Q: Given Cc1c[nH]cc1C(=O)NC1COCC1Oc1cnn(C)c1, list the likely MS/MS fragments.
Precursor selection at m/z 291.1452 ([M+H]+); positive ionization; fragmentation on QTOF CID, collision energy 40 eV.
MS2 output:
LARGE (above 30% of base peak): [108.0449 [C6H6NO+]]
MEDIUM (5-30%): [80.0497 [C5H6N+]	177.1024 [C10H13N2O+]]
